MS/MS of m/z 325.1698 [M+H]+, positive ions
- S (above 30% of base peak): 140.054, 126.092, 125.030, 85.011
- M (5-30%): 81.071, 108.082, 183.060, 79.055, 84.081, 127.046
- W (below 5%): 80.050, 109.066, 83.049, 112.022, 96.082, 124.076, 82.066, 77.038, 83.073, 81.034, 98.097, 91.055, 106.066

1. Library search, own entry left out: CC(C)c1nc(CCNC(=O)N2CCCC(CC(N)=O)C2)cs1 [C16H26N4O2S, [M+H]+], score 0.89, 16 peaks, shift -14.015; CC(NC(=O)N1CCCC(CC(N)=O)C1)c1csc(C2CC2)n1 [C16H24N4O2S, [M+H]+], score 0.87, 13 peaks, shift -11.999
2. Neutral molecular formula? C15H24N4O2S
3. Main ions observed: 140.054 C7H10NS+; 126.092 C7H12NO+; 125.030 C6H7NS+; 108.082 C7H10N+; 81.071 C6H9+
4. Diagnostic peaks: 84.081 = tetrahydropyridinium (piperidine type)
5. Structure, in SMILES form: CCc1nc(CCNC(=O)N2CCCC(CC(N)=O)C2)cs1
6. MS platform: Bruker timsTOF Pro 2
7. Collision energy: 60 eV
8. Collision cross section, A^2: 175.9
